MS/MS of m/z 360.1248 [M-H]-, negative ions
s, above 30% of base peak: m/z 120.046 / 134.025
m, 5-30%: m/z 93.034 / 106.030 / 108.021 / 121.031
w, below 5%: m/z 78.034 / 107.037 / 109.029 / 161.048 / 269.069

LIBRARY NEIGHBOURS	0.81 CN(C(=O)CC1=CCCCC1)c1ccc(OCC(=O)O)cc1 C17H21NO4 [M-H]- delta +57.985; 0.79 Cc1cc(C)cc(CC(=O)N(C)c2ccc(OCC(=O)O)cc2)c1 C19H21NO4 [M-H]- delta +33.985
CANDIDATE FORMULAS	C15H19N7O2S (0.0 ppm), C22H19NO4 (+1.9 ppm), C14H23F4NO3S (-3.9 ppm), C14H20FN3O7 (+9.8 ppm); 83 CHNOPSFCl formulas within 10 ppm
FORMULA	C22H19NO4
SMILES	c1ccc2c(c1)OCC(C(=O)Nc1ccc(OCc3ccccc3)cc1)O2
INSTRUMENT	Bruker timsTOF Pro 2
COLLISION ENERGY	40 eV
CCS	200.2
